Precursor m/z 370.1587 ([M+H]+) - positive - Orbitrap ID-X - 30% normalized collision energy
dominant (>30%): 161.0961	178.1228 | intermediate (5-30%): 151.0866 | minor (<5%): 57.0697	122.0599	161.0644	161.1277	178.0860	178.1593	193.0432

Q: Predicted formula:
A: C20H23N3O2S
Q: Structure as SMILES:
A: CC(=O)Nc1ccc(NC(=S)NC(=O)c2ccc(C(C)(C)C)cc2)cc1
Q: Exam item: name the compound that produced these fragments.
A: Tenovin-1
